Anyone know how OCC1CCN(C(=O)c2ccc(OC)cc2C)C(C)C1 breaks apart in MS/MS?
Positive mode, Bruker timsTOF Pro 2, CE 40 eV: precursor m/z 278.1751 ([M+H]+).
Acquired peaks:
77.039 3 C6H5+
91.054 11 C7H7+
95.086 3 C7H11+
121.065 35 C8H9O+
149.060 100 C9H9O2+
